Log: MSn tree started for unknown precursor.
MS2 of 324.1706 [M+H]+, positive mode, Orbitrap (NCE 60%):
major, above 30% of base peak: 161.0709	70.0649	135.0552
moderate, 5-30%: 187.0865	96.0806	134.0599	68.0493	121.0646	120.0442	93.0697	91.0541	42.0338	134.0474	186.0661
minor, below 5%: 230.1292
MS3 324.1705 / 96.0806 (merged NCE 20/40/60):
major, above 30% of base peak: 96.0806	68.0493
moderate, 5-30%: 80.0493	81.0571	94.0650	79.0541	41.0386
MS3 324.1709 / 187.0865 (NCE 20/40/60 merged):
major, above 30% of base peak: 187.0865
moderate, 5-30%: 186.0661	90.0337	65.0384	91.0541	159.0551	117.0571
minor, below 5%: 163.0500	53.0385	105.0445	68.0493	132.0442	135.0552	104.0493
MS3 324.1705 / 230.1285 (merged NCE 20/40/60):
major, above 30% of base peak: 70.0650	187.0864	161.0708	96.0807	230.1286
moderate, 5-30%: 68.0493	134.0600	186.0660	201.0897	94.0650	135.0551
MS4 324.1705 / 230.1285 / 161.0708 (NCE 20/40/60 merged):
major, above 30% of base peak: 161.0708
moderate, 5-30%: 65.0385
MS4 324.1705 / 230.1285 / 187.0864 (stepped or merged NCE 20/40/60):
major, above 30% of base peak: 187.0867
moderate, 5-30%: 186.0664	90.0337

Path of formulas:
C19H22N3O2+, minus C13H12N2O2 gives C6H10N+
C19H22N3O2+, minus C8H11NO gives C11H11N2O+
C19H22N3O2+, minus C6H6O gives C13H16N3O+, minus C4H7N gives C9H9N2O+
C19H22N3O2+, minus C6H6O gives C13H16N3O+, minus C2H5N gives C11H11N2O+
FORMULA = C19H21N3O2
SMILES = c12ccccc1nc(N1CCN(CCOc3ccccc3)CC1)o2
